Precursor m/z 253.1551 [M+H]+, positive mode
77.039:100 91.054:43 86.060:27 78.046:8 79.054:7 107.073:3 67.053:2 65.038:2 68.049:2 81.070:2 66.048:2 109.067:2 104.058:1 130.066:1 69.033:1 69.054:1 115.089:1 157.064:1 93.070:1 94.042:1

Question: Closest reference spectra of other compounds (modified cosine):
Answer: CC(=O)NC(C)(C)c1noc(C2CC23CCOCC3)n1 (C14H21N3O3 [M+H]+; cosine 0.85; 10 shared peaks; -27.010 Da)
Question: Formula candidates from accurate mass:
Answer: C13H20N2O3 (+1.7 ppm), C12H25ClO3 (-5.5 ppm), C7H21N6O2P (+5.8 ppm), C11H17FN6 (-8.1 ppm); 10 CHNOPSFCl formulas within 10 ppm
Question: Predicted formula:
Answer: C13H20N2O3
Question: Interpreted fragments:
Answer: 91.054 C7H7+; 86.060 C4H8NO+; 79.054 C6H7+; 78.046 C6H6+; 77.039 C6H5+
Question: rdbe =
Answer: 5
Question: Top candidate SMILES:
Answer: CNC(=O)C1CN(C(=O)C2CC23CCOCC3)C1
Question: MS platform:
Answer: Bruker timsTOF Pro 2
Question: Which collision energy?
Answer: 60 eV
Question: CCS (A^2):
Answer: 155.2
